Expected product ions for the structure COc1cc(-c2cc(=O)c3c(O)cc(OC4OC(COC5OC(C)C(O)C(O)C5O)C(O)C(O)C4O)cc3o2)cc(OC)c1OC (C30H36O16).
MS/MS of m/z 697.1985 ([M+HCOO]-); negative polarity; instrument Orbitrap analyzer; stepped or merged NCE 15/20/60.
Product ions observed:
343.0798 : 100
313.0333 : 66
328.0565 : 19
285.0387 : 18
327.0488 : 7
299.0541 : 4
282.0517 : 3
